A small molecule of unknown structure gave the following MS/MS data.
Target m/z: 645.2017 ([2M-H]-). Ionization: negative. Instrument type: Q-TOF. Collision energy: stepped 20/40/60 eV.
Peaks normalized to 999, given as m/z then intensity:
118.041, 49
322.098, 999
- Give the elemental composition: C13H17N5O3S
- Which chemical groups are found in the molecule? amide, sulfonamide, pyridine, piperidine, imidazole
- Assigned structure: CS(=O)(=O)N1CCCC(NC(=O)c2ccc3nc[nH]c3n2)C1
- Which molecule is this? N-(1-methanesulfonylpiperidin-3-yl)-3H-imidazo[4,5-b]pyridine-5-carboxamide
